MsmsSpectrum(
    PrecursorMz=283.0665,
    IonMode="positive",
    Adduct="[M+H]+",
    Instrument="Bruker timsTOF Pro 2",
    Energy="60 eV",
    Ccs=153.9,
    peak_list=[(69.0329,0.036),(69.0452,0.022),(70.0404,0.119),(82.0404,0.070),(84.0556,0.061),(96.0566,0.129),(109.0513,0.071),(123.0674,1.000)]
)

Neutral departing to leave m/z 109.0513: C7H7FO2S. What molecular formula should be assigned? C11H11FN4O2S. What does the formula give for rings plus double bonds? 8. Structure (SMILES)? O=S(=O)(c1ccc(F)cc1)N1CCCn2ncnc21.
